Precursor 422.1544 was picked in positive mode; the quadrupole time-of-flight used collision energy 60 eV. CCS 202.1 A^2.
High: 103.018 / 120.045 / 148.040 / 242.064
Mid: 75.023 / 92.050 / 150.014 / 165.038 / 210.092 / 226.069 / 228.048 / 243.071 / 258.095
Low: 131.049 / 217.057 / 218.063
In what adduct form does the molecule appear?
[M+H]+
Neutral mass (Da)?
421.1460
Note: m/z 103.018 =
C7H3O+
Neutral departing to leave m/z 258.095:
C8H8N2O2
Which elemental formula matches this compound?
C23H23N3O3S
How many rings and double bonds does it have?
14
Can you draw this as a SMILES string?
COc1ccccc1-c1csc(C2CCCN(C(=O)c3ccc(C(N)=O)cc3)C2)n1
Best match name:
4-{3-[4-(2-methoxyphenyl)-1,3-thiazol-2-yl]piperidine-1-carbonyl}benzamide
